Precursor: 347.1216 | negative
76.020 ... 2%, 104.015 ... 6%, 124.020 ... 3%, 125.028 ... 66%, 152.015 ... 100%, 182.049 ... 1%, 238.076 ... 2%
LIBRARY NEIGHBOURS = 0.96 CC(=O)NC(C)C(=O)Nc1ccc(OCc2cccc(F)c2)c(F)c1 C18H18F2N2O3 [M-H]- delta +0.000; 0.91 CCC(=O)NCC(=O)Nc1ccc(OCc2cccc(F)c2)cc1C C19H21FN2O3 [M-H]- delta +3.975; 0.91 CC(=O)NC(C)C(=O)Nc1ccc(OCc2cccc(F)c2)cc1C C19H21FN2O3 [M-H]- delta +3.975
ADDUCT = [M-H]-
CANDIDATE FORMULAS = C18H18F2N2O3 (+0.9 ppm), C12H19F2N6O2P (+3.9 ppm), C13H18F6N2O2 (+4.7 ppm), C10H23ClF2N6OS (-6.3 ppm), C18H18F6 (-6.9 ppm); 84 CHNOPSFCl formulas within 10 ppm
FORMULA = C18H18F2N2O3
SMILES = CCC(=O)NCC(=O)Nc1ccc(OCc2cccc(F)c2)c(F)c1
INSTRUMENT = Bruker timsTOF Pro 2
COLLISION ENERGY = 40 eV
CCS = 191.3
